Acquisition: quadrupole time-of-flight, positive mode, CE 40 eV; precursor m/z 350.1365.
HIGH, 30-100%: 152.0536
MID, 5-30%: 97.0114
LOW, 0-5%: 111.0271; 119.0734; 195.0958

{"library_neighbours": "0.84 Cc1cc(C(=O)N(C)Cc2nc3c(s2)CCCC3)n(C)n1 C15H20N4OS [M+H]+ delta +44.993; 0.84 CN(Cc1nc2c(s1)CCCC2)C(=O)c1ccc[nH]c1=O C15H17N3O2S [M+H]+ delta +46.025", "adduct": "[M+H]+", "neutral_mass": "349.1283", "formula": "C17H23N3OS2", "rdbe": "8", "smiles": "CN(CC(=O)N(C)Cc1cccs1)Cc1nc2c(s1)CCCC2"}
